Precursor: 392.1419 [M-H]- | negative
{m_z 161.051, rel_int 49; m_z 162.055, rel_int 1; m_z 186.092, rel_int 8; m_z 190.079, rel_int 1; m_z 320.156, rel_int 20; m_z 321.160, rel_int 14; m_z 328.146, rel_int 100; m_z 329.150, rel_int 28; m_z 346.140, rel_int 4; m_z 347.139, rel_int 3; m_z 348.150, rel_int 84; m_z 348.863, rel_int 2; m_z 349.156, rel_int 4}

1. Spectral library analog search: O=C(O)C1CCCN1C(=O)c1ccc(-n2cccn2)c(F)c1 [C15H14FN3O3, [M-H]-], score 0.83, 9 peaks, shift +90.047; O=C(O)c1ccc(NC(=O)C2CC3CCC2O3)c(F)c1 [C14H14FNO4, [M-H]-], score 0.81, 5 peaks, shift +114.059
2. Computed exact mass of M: 393.1489
3. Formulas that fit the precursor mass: C22H20FN3O3 (+0.8 ppm), C17H24ClN7S (-2.7 ppm), C17H20F5N3O2 (+4.1 ppm); 122 CHNOPSFCl formulas within 10 ppm
4. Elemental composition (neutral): C22H20FN3O3
5. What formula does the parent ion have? C22H19FN3O3-
6. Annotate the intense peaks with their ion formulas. 348.150 C21H19FN3O-; 328.146 C21H18N3O-; 320.156 C20H19FN3-; 186.092 C12H12NO-; 161.051 C9H6FN2-
7. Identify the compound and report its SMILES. n1(-c2ccc(C(=O)N3CCC(C(=O)O)(c4ccccc4)CC3)cc2F)cccn1
8. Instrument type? Bruker timsTOF Pro 2
9. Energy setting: 20 eV
10. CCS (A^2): 228.2
